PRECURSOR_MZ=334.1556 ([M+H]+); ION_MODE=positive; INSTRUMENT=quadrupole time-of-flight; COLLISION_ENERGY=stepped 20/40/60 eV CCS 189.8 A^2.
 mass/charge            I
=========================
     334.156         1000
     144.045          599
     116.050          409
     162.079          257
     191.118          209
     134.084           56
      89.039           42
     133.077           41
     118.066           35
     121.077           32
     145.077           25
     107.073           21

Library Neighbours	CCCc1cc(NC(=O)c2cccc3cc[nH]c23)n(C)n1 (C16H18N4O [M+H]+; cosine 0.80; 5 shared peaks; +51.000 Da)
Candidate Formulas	C15H22F3N3S (-1.0 ppm), C20H19N3O2 (+1.8 ppm), C18H18F3N3 (+9.1 ppm); 47 CHNOPSFCl formulas within 10 ppm
Formula	C20H19N3O2
Smiles	CCN1C(=O)CCc2cc(NC(=O)c3cccc4cc[nH]c34)ccc21
